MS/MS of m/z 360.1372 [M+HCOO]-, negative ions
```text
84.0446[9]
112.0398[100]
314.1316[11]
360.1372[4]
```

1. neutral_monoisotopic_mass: 315.1394
2. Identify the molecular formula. C14H19F2N3O3
3. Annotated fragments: 314.1316 C14H18F2N3O3-; 112.0398 C5H6NO2-; 84.0446 C4H6NO-
4. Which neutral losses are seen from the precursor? CH2O2 (formic acid from the adduct) to 314.1316
5. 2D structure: CNC(=O)C1CC(=O)N(C2CN(C(=O)C3CC(F)(F)C3)C2)C1
6. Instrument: Bruker timsTOF Pro 2
7. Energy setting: 20/40/60 eV combined
8. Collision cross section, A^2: 192.2
